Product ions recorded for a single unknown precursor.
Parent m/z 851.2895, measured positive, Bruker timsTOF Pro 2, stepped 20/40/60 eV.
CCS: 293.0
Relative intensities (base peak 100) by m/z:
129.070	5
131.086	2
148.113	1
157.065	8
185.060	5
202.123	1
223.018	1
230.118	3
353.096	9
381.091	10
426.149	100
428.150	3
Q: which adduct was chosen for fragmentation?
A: [2M+H]+
Q: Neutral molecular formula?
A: C22H23N3O4S
Q: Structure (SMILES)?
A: CCN1C(=O)CC(c2nc(-c3ccc(S(C)(=O)=O)cc3)no2)C1c1cccc(C)c1
